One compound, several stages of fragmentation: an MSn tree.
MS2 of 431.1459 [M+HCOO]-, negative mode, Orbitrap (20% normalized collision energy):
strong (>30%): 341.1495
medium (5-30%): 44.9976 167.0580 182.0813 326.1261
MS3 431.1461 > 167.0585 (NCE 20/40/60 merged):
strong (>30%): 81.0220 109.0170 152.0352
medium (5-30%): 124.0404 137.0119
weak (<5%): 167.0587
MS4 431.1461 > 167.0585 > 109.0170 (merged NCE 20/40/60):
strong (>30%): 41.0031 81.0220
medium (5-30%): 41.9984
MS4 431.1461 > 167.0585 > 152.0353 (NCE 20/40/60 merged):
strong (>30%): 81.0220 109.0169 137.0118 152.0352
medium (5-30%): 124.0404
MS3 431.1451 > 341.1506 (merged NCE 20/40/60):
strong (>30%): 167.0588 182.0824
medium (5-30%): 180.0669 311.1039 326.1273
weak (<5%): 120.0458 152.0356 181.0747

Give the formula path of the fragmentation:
C21H23N2O8- -(C13H14NO5)-> C8H9NO3- -(C3H6O)-> C5H3NO2-
C21H23N2O8- -(C13H14NO5)-> C8H9NO3- -(CH3)-> C7H6NO3-
C21H23N2O8- -(C2H2O4)-> C19H21N2O4-
1. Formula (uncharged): C20H22N2O6
2. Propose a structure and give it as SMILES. COc1cc(N2CC(CNC(=O)c3ccccc3)OC2=O)cc(OC)c1OC
